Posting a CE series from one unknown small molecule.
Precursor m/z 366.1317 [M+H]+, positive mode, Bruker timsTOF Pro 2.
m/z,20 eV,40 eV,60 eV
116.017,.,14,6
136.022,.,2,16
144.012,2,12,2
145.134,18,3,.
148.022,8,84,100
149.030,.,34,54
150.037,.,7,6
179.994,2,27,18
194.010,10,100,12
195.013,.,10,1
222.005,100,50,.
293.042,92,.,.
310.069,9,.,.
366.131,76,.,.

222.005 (C10H8NOS2+) rules the low-energy spectrum, and 148.022 (C8H6NS+) rules the high-energy one.
Main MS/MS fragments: 293.042 C13H13N2O2S2+; 222.005 C10H8NOS2+; 194.010 C9H8NS2+; 179.994 C8H6NS2+; 149.030 C8H7NS+; 148.022 C8H6NS+; 145.134 C7H17N2O+; 144.012 C5H6NO2S+
Formula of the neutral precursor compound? C17H23N3O2S2
Give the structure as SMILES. C(=O)(CSCc1nc2ccccc2s1)N(C)CC(=O)NC(C)(C)C
